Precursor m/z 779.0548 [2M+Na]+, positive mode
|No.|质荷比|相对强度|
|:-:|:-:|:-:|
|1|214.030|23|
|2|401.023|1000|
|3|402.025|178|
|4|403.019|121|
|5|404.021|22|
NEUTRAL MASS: 378.0320
FORMULA: C14H13F3N2O3S2
RDBE: 8
SMILES: O=C(CS(=O)(=O)Cc1csc(-c2ccccc2)n1)NCC(F)(F)F
INSTRUMENT: Bruker timsTOF Pro 2
COLLISION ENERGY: 40 eV
CCS: 267.6
